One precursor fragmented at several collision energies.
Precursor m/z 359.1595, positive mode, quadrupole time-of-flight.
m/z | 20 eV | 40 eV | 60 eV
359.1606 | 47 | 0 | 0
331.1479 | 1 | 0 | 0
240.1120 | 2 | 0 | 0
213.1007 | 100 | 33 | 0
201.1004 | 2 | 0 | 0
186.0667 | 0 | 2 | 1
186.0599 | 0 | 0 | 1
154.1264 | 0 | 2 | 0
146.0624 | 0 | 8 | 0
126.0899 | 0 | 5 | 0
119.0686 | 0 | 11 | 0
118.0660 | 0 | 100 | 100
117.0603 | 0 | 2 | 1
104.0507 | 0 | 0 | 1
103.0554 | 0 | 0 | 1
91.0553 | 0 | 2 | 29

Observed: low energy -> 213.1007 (C11H14N2NaO+) base peak; high energy -> 118.0660 (C8H8N+) base peak.
ADDUCT	[M+Na]+
FORMULA	C18H20N6O
SMILES	CN(C)C(=O)Cc1ccccc1NCc1nnnn1-c1ccccc1
NAME	N,N-dimethyl-2-(2-{[(1-phenyl-1H-1,2,3,4-tetrazol-5-yl)methyl]amino}phenyl)acetamide
